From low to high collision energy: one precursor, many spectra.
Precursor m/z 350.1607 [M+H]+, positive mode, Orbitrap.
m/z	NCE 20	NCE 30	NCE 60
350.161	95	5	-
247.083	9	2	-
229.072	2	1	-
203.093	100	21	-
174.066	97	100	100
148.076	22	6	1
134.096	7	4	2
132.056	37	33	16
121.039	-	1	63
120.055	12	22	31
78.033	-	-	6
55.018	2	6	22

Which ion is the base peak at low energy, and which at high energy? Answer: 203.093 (C10H11N4O+) and 174.066 (C9H8N3O+), respectively.
formula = C19H19N5O2
smiles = Cc1ccc(NC(=O)N2CC(c3nc(-c4cccnc4)no3)C2)cc1C
